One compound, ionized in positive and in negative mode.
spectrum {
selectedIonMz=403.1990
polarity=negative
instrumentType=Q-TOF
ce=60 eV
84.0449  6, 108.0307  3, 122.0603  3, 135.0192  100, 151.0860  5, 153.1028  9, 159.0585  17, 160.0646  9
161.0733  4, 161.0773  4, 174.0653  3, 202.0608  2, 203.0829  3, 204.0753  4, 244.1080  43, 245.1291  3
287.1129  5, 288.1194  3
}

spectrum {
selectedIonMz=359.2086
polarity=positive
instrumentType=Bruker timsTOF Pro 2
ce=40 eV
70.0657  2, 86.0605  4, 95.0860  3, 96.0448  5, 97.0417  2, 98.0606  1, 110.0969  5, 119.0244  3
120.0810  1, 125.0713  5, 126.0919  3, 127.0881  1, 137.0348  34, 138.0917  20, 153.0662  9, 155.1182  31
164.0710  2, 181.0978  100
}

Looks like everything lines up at 358.2008 from 403.1990 as [M+HCOO]-, 358.2013 from 359.2086 as [M+H]+ neutral.
FORMULA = C19H26N4O3
FRAGMENTS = from the [M+HCOO]- precursor, 160.0646 C9H8N2O-, 159.0585 C9H7N2O-, 153.1028 C8H13N2O-, 135.0192 C6H3N2O2-, 84.0449 C4H6NO-
SMILES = O=C(Nc1ccc(OC2CCCC2)nc1)N1CCC(N2CCCC2=O)C1
